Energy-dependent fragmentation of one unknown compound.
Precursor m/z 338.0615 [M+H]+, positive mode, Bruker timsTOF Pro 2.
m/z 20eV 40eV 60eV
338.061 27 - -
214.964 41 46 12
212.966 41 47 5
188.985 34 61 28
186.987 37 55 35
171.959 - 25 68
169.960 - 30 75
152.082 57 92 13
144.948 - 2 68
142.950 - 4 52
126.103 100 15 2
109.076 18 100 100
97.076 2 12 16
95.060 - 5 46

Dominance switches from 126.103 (C6H12N3+) to 109.076 (C6H9N2+) across the collision energy range.
- Best-fit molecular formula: C13H16BrN5O
- What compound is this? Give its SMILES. Cc1nc(NC(=O)NCCc2ccnn2C)ccc1Br
